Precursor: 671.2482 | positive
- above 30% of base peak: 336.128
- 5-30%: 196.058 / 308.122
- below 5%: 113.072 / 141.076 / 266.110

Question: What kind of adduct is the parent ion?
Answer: [2M+H]+
Question: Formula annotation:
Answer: C15H15F2N5O2
Question: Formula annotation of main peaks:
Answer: 113.072 C5H9N2O+
Question: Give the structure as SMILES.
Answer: n1(C)nncc1CC(=O)NC1CC(=O)N(c2c(F)cccc2F)C1
Question: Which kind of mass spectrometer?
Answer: Bruker timsTOF Pro 2
Question: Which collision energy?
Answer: 40 eV
Question: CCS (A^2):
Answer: 225.6
